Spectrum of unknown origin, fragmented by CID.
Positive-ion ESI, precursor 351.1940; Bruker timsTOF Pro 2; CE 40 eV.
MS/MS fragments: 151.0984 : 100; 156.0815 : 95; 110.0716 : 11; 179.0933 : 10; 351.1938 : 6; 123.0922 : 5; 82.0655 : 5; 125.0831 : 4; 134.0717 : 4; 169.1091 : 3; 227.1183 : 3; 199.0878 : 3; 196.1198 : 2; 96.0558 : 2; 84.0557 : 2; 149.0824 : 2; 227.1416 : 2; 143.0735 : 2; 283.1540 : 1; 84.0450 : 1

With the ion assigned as [M+H]+, the free molecule has mass 351.1940 - 1.0073 = 350.1867.
40 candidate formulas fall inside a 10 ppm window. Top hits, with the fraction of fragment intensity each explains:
C16H23FN6O2 +0.2 ppm, 99%
C19H22N6O +3.5 ppm, 99%
C16H26N6OS -6.2 ppm, 99%
Tie-break: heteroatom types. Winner C19H22N6O (+3.5 ppm, RDBE 12); runner-up C16H23FN6O2 needs more element kinds.
Which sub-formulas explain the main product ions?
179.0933 C8H11N4O+, loss of C11H12N2
156.0815 C11H10N+, loss of C8H13N5O
151.0984 C7H11N4+, loss of C12H12N2O
123.0922 C7H11N2+, loss of C12H12N4O
110.0716 C5H8N3+, loss of C14H15N3O
Proposed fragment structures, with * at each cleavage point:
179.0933 *C(=O)C1Cn2c(C)nnc2CN1C
156.0815 *CCc1cccc2cccnc12
151.0984 *C1Cn2c(C)nnc2CN1C
110.0716 *Cc1nnc(C)n1C*
Matched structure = 3,7-dimethyl-N-[2-(quinolin-8-yl)ethyl]-5H,6H,7H,8H-[1,2,4]triazolo[4,3-a]pyrazine-6-carboxamide, C19H22N6O, Cc1nnc2n1CC(C(=O)NCCc1cccc3cccnc13)N(C)C2
